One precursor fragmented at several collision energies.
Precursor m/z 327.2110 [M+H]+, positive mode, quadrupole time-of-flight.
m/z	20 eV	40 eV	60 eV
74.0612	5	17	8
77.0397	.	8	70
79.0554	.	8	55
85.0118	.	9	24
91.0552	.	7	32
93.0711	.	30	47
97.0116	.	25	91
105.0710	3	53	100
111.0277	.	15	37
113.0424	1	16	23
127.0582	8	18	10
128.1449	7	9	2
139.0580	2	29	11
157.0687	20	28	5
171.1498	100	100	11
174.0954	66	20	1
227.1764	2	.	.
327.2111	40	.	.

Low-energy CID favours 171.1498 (C9H19N2O+), whereas high-energy CID favours 105.0710 (C8H9+).
What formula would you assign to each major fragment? 174.0954 C8H16NOS+; 171.1498 C9H19N2O+; 157.0687 C8H13OS+; 139.0580 C8H11S+; 127.0582 C7H11S+; 113.0424 C6H9S+; 111.0277 C6H7S+; 105.0710 C8H9+
Determine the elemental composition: C17H30N2O2S
Elucidated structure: O=C(NCCC1CCCCC1)NC1CCOC2(CCSC2)C1
